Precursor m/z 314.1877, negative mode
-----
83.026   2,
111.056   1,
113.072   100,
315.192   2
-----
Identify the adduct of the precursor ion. [M-H]-. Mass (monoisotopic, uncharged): 315.1947. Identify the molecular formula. C18H25N3O2. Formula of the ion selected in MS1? C18H24N3O2-. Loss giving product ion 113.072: C13H15NO. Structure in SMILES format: O=C(CNC(=O)NCC1(Cc2ccccc2)CCC1)NC1CC1. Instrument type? Bruker timsTOF Pro 2. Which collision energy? 20 eV. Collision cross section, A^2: 181.7.
